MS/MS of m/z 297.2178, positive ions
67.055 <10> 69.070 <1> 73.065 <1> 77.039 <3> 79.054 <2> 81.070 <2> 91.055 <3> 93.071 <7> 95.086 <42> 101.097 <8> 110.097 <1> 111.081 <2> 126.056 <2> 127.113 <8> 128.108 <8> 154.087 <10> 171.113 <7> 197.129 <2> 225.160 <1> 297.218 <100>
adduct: [M+H]+
neutral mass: 296.2100
candidate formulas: C9H28N8OS (-0.5 ppm), C16H28N2O3 (+1.8 ppm), C11H29ClN6O (+4.7 ppm), C9H25FN8O2 (+7.0 ppm), C16H28F4 (-7.4 ppm); 10 CHNOPSFCl formulas within 10 ppm
formula: C16H28N2O3
smiles: COC1(C)CC(NC(=O)N2CCC3(CCOC3)C2)C1(C)C
instrument: Bruker timsTOF Pro 2
collision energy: 20/40/60 eV combined
ccs: 177.4
